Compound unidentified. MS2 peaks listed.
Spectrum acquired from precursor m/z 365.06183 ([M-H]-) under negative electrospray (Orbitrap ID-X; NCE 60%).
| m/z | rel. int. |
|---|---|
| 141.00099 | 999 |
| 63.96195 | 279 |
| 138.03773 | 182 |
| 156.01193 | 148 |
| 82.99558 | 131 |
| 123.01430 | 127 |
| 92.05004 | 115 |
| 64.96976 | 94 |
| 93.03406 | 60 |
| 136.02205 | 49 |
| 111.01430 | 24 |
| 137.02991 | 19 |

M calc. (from [M-H]-): 365.06183 + 1.0073 = 366.0691 Da
5 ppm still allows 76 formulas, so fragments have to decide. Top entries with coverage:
C16H15FN2O5S +1.5 ppm, 100%
C13H16F2N2O6S -1.7 ppm, 100%
C10H19N6O3PS2 -1.8 ppm, 100%
C16H18N2O4S2 -4.6 ppm, 100%
Tied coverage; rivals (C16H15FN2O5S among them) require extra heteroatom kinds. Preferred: C16H18N2O4S2, -4.6 ppm, RDBE 9.
Explained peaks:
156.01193 C6H6NO2S-, loss of C10H11NO2S
141.00099 C6H5O2S-, loss of C10H12N2O2S
138.03773 C7H8NS-, loss of C9H9NO4S
136.02205 C7H6NS-, loss of C9H11NO4S
123.01430 C6H5NS-, loss of C10H12NO4S
82.99558 C4H3S-, loss of C12H14N2O4S
64.96976 HO2S-, loss of C16H16N2O2S
63.96195 O2S-, loss of C16H17N2O2S
Formula C16H18N2O4S2 - structure O=C(O)c1sccc1CN1CCN(S(=O)(=O)c2ccccc2)CC1.
